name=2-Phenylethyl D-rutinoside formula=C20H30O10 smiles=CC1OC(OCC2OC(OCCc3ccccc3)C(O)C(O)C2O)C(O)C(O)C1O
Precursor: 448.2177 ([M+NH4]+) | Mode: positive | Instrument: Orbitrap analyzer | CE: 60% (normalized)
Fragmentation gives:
strong (>30%): 85.0281 71.0489
medium (5-30%): 97.0281 83.0489 57.0333 45.0334
weak (<5%): 129.0542 111.0438 75.0438 73.0281 69.0332 61.0281
